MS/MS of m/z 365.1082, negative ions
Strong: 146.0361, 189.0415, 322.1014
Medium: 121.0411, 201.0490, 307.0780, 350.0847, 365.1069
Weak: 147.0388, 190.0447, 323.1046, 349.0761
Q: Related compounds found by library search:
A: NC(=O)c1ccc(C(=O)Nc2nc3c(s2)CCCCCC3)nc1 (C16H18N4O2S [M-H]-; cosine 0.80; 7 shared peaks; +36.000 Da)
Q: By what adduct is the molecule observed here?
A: [M-H]-
Q: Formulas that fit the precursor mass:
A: C19H18N4O2S (+1.2 ppm), C13H20F2N4O4S (-5.1 ppm), C21H19ClN2O2 (+5.4 ppm), C14H21F6O2P (-7.8 ppm); 123 CHNOPSFCl formulas within 10 ppm
Q: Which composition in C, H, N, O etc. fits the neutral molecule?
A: C19H18N4O2S
Q: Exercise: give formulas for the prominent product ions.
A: 322.1014 C18H16N3OS-, 201.0490 C11H9N2S-, 146.0361 C7H4N3O-
Q: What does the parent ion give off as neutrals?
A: CHNO (isocyanic acid) to 322.1014
Q: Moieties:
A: amide; benzene ring; pyridine; thiazole
Q: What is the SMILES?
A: CC(C)c1sc(NC(=O)c2ccc(C(N)=O)nc2)nc1-c1ccccc1
Q: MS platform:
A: Bruker timsTOF Pro 2
Q: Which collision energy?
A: 40 eV
Q: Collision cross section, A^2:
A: 196.7
